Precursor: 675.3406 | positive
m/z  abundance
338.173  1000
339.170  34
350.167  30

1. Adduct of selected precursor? [2M+H]+
2. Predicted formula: C17H19N7O
3. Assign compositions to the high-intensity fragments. 338.173 C17H20N7O+
4. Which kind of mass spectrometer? Bruker timsTOF Pro 2
5. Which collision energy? 20 eV
6. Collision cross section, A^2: 243.8
